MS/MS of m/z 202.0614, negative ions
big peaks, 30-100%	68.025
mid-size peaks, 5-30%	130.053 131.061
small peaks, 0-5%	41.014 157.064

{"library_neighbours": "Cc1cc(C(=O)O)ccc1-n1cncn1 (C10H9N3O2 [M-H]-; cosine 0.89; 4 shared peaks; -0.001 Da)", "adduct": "[M-H]-", "formula": "C10H9N3O2", "precursor_ion": "C10H8N3O2-", "smiles": "Cc1cc(-n2cncn2)ccc1C(=O)O", "instrument": "Orbitrap ID-X", "collision_energy": "NCE 60%"}
